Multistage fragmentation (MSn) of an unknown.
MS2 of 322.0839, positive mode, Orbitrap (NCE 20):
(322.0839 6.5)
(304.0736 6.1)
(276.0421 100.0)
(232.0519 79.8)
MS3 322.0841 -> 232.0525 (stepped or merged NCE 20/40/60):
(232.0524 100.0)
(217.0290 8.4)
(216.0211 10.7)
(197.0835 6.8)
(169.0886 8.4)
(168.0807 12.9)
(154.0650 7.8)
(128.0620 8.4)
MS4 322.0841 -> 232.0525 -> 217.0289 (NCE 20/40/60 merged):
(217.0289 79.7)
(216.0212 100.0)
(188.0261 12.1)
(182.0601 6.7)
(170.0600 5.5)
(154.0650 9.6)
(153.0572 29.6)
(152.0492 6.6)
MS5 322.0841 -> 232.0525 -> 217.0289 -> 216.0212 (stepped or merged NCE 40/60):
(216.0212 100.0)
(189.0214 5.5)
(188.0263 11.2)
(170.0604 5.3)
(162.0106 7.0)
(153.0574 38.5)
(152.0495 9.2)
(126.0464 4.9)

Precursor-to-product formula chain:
C16H17ClNO4+ -(C3H6O3)-> C13H11ClNO+ -(CH3)-> C12H8ClNO+ -(H)-> C12H7ClNO+
1. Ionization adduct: [M+H]+
2. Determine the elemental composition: C16H16ClNO4
3. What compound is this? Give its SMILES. c1(C(=O)OCC)cc(-c2cc(Cl)ccc2C(=O)O)n(C)c1C
